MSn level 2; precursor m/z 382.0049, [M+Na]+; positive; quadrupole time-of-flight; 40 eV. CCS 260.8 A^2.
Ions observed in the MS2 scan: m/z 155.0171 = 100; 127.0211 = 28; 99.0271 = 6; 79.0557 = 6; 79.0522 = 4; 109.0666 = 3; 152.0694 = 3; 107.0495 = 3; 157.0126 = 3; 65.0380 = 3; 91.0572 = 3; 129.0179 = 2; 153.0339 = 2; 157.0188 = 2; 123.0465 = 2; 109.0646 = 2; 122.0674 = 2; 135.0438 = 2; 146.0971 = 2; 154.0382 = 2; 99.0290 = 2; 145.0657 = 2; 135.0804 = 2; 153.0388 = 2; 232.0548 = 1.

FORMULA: C15H15Cl2NO3S
SMILES: CCOc1ccc(C)cc1S(=O)(=O)Nc1cc(Cl)ccc1Cl
NAME: N-(2,5-dichlorophenyl)-2-ethoxy-5-methylbenzene-1-sulfonamide
